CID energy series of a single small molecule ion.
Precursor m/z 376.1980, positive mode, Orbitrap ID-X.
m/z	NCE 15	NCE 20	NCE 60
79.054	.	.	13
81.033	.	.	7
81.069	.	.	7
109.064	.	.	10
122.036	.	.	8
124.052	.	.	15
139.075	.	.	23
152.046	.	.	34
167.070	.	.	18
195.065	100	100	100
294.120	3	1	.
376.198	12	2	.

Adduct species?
[M+H]+
Fragment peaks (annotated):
195.065 C10H11O4+, 167.070 C9H11O3+, 139.075 C8H11O2+, 109.064 C7H9O+
Chemical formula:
C18H25N5O4
Structural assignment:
COc1cc(C(=O)NCc2nnnn2C2CCCCC2)cc(OC)c1OC
